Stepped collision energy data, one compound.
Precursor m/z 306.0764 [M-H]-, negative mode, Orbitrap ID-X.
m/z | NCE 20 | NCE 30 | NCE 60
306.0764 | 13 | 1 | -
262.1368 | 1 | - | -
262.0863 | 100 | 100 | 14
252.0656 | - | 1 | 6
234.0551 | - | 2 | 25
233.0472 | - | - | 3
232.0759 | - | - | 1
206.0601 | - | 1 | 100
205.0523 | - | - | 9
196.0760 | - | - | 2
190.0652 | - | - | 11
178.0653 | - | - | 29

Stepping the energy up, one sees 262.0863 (C17H12NO2-) lose its lead to 206.0601 (C14H8NO-).
1. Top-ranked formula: C18H13NO4
2. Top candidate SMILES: O=C(O)c1cc(-c2ccc3c(c2)OCCO3)nc2ccccc12
